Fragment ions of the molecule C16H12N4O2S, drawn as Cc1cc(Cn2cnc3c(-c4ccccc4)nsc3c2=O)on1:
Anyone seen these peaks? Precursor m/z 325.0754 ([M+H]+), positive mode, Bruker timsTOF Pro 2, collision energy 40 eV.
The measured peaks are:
96.045 ... 999 / 187.033 ... 144 / 203.027 ... 53 / 213.012 ... 35 / 230.039 ... 427 / 243.047 ... 27
CCS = 176.2
